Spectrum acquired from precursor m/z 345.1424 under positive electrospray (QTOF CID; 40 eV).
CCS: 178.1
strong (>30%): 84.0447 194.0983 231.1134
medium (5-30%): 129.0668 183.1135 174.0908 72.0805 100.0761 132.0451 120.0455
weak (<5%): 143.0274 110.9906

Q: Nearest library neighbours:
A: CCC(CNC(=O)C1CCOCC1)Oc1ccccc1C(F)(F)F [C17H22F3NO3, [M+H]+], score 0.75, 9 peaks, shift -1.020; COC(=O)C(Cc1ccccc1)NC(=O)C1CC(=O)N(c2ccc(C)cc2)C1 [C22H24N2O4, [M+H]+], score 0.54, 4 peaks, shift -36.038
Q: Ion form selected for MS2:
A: [M+H]+
Q: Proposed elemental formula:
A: C16H19F3N2O3
Q: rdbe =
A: 7
Q: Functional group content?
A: amide; lactam; benzene ring; trifluoromethyl
Q: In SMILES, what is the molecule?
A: CCC(CNC(=O)C1CCC(=O)N1)Oc1ccccc1C(F)(F)F
